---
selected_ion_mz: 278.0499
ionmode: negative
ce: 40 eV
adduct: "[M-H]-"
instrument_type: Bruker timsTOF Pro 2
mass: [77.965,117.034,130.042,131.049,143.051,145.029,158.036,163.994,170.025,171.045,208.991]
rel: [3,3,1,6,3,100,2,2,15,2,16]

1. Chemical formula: C13H13NO4S
2. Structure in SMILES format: CC1(NS(=O)(=O)c2ccc3oc(=O)ccc3c2)CC1
